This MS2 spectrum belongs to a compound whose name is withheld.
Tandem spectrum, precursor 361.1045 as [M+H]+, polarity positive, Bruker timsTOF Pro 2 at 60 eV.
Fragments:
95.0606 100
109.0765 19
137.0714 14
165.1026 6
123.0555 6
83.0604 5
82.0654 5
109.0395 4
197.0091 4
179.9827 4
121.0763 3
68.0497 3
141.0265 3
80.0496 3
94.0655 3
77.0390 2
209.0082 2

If [M+H]+ is correct, the neutral compound is 361.1045 - 1.0073 = 360.0972 Da.
Candidates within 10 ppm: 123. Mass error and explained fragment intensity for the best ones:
C10H13F5N6O3 +0.8 ppm, 100%
C14H17FN2O8 +0.9 ppm, 100%
C15H16ClF3N4O +2.1 ppm, 100%
Both C15H16ClF3N4O and C10H13F5N6O3 annotate the same product ions, yet the formula is C15H16ClF3N4O (+2.1 ppm, RDBE 8).
Here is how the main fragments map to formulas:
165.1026 C9H13N2O+, loss of C6H4ClF3N2
137.0714 C7H9N2O+, loss of C8H8ClF3N2
123.0555 C6H7N2O+, loss of C9H10ClF3N2
109.0765 C6H9N2+, loss of C9H8ClF3N2O
95.0606 C5H7N2+, loss of C10H10ClF3N2O
Substructure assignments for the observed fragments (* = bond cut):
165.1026 *C1CCCOC1c1cnn(C)c1
137.0714 *CCOC(*)c1cnn(C)c1
123.0555 *COC(*)c1cnn(C)c1
95.0606 *C(*)c1cnn(C)c1
Best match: n1(C)cc(C2OCCCC2Nc2ncc(C(F)(F)F)cc2Cl)cn1 [C15H16ClF3N4O]
